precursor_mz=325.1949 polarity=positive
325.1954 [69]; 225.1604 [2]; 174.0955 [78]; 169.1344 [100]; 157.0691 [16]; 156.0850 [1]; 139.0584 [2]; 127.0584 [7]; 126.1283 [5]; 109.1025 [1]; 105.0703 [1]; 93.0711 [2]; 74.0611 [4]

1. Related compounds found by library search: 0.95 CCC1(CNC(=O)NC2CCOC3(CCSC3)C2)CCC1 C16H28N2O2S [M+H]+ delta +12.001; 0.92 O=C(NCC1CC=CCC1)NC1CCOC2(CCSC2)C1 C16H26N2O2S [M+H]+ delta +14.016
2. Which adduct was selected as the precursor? [M+H]+
3. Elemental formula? C17H28N2O2S
4. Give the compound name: 3-({bicyclo[2.2.1]heptan-2-yl}methyl)-1-{6-oxa-2-thiaspiro[4.5]decan-9-yl}urea
5. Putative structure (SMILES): O=C(NCC1CC2CCC1C2)NC1CCOC2(CCSC2)C1
6. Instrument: Bruker timsTOF Pro 2
7. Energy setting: 20 eV
8. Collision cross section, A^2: 183.7
